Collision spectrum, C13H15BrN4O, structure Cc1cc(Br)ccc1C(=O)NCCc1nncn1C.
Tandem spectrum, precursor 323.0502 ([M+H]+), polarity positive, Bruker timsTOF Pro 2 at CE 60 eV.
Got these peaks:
30-100%: 89.039 [C7H5+] 90.046 [C7H6+] 110.072 [C5H8N3+] 168.965 [C7H6Br+]
5-30%: 196.960 [C8H6BrO+] 198.958
0-5%: 82.042 [C3H4N3+]
Collision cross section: 169.2
